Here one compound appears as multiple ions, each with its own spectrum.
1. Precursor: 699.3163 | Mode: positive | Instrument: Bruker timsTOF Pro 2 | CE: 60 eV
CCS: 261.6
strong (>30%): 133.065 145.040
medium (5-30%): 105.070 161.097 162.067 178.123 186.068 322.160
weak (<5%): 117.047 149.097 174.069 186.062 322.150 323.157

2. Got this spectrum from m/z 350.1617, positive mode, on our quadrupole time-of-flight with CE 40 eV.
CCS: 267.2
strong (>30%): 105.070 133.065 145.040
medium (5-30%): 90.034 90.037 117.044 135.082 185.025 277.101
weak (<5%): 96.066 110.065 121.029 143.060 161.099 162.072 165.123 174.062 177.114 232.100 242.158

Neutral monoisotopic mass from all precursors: 349.1545 from 699.3163 as [2M+H]+; 349.1544 from 350.1617 as [M+H]+.
FORMULA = C19H19N5O2
FRAGMENTS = from the [M+H]+ precursor, 135.082 C9H11O+; 133.065 C9H9O+; 105.070 C8H9+; 90.034 C6H4N+
SMILES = C1CN(C(=O)c2ccccc2-n2cnnn2)Cc2cc(OCC)ccc21
